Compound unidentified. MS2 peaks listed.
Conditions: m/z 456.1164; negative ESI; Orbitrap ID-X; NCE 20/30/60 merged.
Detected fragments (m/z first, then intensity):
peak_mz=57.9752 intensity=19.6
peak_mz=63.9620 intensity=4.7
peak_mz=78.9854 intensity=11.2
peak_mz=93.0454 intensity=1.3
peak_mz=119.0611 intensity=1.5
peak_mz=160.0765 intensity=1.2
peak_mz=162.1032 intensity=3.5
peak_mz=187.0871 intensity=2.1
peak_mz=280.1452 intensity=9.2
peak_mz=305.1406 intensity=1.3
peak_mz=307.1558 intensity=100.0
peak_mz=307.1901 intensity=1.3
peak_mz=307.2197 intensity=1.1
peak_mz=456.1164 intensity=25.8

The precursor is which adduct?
[M-H]-
Computed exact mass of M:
457.1242
Give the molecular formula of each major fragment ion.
162.1032 C9H12N3-; 78.9854 CH3O2S-; 63.9620 O2S-; 57.9752 CNS-
Fragment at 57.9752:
CNS-
Which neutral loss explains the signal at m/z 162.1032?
C12H10N2O3S2
Assigned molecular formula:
C21H23N5O3S2
Functional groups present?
amide; sulfone; aniline nitrogen; thioether; benzene ring; pyridine; piperazine
Proposed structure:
N1=C(Nc2ccc(C(=O)N3CCN(c4ccccn4)CC3)cc2)SC2CS(=O)(=O)CC12
